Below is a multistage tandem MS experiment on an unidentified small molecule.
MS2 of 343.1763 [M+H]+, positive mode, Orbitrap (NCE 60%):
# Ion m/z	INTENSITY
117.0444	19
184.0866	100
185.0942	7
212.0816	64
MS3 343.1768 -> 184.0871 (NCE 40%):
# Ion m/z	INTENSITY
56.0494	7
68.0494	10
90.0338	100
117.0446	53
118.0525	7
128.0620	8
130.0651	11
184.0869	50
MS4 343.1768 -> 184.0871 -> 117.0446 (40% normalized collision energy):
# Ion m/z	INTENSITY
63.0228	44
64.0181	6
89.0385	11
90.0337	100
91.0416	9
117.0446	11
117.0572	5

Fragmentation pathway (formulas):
C18H23N4O3+ -(C7H13NO3)-> C11H10N3+
Question: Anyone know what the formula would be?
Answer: C18H22N4O3
Question: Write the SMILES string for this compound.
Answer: O=C(c1ccc(-c2n[nH]c(C3CC3)n2)cc1)N1CCOCC1CCO
